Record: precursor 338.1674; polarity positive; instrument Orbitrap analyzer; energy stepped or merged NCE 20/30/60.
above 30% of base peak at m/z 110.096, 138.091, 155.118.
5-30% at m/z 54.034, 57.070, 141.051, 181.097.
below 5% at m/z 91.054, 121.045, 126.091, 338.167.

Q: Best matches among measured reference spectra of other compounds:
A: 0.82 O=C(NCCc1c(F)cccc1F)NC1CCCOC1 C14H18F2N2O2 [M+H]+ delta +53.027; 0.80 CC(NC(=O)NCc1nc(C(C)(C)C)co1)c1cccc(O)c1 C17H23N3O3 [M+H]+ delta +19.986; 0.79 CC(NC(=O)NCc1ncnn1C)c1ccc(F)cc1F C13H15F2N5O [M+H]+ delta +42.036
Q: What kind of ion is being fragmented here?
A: [M+H]+
Q: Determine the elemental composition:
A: C17H21F2N3O2
Q: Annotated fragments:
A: 155.118 C8H15N2O+, 138.091 C8H12NO+, 110.096 C7H12N+
Q: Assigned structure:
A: CC(NC(=O)NCc1nc(C(C)(C)C)co1)c1cccc(F)c1F
